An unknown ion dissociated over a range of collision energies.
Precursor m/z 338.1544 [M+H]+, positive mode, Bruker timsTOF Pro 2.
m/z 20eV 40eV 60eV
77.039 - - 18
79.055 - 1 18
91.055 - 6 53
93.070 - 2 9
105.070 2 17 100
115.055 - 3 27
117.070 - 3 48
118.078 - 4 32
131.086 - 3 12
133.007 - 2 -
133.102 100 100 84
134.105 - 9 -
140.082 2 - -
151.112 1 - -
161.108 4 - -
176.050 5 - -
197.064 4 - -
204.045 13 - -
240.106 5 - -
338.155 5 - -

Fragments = 133.102 C10H13+, 131.086 C10H11+, 118.078 C9H10+, 117.070 C9H9+, 115.055 C9H7+, 77.039 C6H5+
Formula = C16H23N3O3S
Smiles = CCc1noc(CN(C)S(=O)(=O)c2c(C)c(C)cc(C)c2C)n1
